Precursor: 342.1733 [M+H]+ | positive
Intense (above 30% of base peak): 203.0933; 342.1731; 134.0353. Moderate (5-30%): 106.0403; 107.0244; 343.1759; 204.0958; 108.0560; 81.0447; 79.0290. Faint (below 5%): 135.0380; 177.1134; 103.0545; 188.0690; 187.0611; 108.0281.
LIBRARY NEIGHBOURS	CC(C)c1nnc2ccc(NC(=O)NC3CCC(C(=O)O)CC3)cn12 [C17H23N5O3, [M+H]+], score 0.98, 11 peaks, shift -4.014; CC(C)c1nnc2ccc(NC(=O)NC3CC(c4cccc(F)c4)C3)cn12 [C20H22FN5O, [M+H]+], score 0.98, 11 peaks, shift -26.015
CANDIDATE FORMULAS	C18H20FN5O (+2.4 ppm), C14H26ClF2N3O2 (-6.3 ppm), C15H26F3NO2S (+7.0 ppm); 37 CHNOPSFCl formulas within 10 ppm
FORMULA	C18H20FN5O
FRAGMENTS	203.0933 C10H11N4O+
SMILES	CC(C)c1nnc2ccc(NC(=O)NCCc3cccc(F)c3)cn12
INSTRUMENT	Bruker timsTOF Pro 2
COLLISION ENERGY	20/40/60 eV combined
CCS	182.4
